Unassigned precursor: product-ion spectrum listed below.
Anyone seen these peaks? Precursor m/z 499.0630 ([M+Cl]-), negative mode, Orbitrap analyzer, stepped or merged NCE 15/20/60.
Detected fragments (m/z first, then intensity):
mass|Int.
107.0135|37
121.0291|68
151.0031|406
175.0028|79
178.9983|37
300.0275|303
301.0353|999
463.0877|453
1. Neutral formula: C21H20O12
2. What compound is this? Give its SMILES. O=c1c(O)c(-c2ccc(O)c(O)c2)oc2cc(OC3OC(CO)C(O)C(O)C3O)cc(O)c12
3. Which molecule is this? Quercimeritrin
